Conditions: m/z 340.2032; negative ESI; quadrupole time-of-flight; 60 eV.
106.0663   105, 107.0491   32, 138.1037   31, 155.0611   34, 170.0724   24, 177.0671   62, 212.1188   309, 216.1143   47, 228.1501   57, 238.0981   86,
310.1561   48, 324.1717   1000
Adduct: [M-H]-
Formula: C20H27N3O2
Smiles: C(C)(C)(C)c1cc(NC(=O)C2CCOCC2)n(-c2cccc(C)c2)n1
